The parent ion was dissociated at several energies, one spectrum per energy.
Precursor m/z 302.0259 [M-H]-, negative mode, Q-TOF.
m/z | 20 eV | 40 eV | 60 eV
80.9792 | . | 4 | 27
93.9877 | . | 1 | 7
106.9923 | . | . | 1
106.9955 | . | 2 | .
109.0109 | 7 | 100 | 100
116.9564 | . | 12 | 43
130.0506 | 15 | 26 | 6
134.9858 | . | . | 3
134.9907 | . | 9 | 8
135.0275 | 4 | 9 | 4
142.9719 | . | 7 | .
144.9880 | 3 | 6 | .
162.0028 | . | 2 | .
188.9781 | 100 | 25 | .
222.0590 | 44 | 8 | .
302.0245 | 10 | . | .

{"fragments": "222.0590 C11H12NO2S-; 130.0506 C5H8NO3-; 116.9564 C4H2ClS-; 109.0109 C6H5S-; 80.9792 C4HS-", "formula": "C12H14ClNO4S", "smiles": "O=C(O)C1COCCN1C(=O)CCc1ccc(Cl)s1", "name": "4-[3-(5-chlorothiophen-2-yl)propanoyl]morpholine-3-carboxylic acid"}
